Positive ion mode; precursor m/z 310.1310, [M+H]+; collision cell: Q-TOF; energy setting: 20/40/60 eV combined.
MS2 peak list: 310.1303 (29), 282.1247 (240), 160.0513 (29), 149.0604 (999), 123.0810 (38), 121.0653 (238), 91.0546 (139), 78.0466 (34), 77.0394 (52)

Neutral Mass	309.1226
Precursor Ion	C16H16N5O2+
Fragments	149.0604 C9H9O2+; 123.0810 C8H11O+; 121.0653 C8H9O+; 91.0546 C7H7+; 77.0394 C6H5+
Diagnostic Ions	77.0394 = phenyl
Formula	C16H15N5O2
Rdbe	12
Groups	amide, methoxy, benzene ring
Smiles	COc1ccc(C(=O)Nc2cccc(-c3nnn[nH]3)c2)c(C)c1
Name	4-methoxy-2-methyl-N-[3-(1H-1,2,3,4-tetrazol-5-yl)phenyl]benzamide
